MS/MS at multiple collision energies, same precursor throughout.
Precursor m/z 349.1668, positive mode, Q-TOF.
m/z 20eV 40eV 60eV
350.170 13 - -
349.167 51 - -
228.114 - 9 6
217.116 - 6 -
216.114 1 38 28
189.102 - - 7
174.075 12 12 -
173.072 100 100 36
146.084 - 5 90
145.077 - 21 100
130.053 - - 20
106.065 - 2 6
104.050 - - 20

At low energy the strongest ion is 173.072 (C10H9N2O+), but at high energy 145.077 (C9H9N2+) outgrows it.
Q: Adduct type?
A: [M+H]+
Q: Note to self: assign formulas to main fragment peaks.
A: 216.114 C12H14N3O+; 173.072 C10H9N2O+; 146.084 C9H10N2+; 145.077 C9H9N2+; 130.053 C8H6N2+; 104.050 C7H6N+
Q: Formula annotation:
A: C20H20N4O2
Q: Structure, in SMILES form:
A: Cc1nc2cc(C(=O)NC3CCN(c4ccccc4)C3=O)ccc2n1C
